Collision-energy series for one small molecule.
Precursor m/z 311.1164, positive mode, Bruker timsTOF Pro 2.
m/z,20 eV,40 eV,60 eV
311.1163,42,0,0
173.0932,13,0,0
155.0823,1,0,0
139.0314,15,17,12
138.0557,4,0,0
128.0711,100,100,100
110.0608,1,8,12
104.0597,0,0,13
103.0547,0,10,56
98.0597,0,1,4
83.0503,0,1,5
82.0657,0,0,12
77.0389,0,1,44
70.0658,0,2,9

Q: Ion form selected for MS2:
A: [M+H]+
Q: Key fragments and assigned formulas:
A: 173.0932 C7H13N2O3+; 139.0314 C8H8Cl+; 128.0711 C6H10NO2+; 110.0608 C6H8NO+; 103.0547 C8H7+; 82.0657 C5H8N+; 77.0389 C6H5+
Q: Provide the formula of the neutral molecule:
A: C15H19ClN2O3
Q: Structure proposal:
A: CC(NC(=O)CN1CCC(C(=O)O)C1)c1ccccc1Cl
